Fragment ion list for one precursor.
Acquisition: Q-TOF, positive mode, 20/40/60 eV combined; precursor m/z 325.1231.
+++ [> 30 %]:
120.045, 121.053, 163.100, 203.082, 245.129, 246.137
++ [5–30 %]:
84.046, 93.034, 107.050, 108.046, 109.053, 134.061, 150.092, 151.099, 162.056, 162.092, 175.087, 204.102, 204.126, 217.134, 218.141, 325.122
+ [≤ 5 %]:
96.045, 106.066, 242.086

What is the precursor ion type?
[M+H]+
Annotate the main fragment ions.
246.137 C14H18N2O2+; 245.129 C14H17N2O2+; 217.134 C13H17N2O+; 203.082 C11H11N2O2+; 175.087 C10H11N2O+; 163.100 C10H13NO+; 162.092 C10H12NO+; 93.034 C6H5O+
Calculated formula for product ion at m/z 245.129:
C14H17N2O2+
Provide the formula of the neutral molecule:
C15H20N2O4S
Identify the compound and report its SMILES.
CCCOc1ccc(N(Cc2cc(C)no2)S(C)(=O)=O)cc1
Name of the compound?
N-[(3-methyl-1,2-oxazol-5-yl)methyl]-N-(4-propoxyphenyl)methanesulfonamide
